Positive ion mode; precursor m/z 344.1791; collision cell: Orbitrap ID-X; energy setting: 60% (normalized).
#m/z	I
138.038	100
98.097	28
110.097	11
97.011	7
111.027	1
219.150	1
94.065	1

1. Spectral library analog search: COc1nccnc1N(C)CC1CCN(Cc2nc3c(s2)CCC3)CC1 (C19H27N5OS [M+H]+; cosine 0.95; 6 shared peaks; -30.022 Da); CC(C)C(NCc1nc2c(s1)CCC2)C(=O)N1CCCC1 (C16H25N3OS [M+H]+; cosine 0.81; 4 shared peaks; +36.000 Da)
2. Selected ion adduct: [M+H]+
3. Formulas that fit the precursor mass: C19H25N3OS (0.0 ppm), C14H25F4N3S (+3.8 ppm), C17H30NO2PS (-4.8 ppm), C20H26NO2P (+5.0 ppm); 22 CHNOPSFCl formulas within 5 ppm
4. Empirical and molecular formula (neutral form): C19H25N3OS
5. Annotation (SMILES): Cc1cccnc1OCC1CCN(Cc2nc3c(s2)CCC3)CC1
